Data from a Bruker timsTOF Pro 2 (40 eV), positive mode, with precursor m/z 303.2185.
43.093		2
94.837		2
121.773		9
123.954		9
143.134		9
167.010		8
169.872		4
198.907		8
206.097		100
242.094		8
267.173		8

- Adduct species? [M+H]+
- Formula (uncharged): C17H26N4O
- Elemental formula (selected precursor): C17H27N4O+
- What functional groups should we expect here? amide, primary amine, pyrazole
- Give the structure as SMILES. Cn1ncc(C2CCC2)c1CNC(=O)C1CC2CC(N)C2C1
